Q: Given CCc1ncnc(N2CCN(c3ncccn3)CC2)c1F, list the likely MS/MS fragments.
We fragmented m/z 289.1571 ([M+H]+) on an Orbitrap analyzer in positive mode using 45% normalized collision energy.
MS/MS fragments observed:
97.040 3
122.071 7 C6H8N3+
133.064 4
141.082 4
148.087 100 C8H10N3+
149.082 5 C7H9N4+
168.093 15 C8H11FN3+
